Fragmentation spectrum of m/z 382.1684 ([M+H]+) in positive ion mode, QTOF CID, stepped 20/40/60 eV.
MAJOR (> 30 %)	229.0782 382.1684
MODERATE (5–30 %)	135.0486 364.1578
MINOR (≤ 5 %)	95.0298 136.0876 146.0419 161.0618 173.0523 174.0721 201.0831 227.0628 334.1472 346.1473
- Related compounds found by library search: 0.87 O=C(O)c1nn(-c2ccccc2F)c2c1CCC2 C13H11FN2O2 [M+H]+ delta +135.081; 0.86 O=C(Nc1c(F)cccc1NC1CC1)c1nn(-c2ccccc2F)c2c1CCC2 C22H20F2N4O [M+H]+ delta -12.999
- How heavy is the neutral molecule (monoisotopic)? 381.1601
- Formula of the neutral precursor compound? C20H20FN5O2
- Rings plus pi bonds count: 13
- Detected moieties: amide; benzene ring; pyrazole; aryl fluoride
- Any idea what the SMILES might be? O=C(Nc1cc(C2CCCO2)n[nH]1)c1nn(-c2cccc(F)c2)c2c1CCC2
- Identify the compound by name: 1-(3-fluorophenyl)-N-[3-(oxolan-2-yl)-1H-pyrazol-5-yl]-1H,4H,5H,6H-cyclopenta[c]pyrazole-3-carboxamide
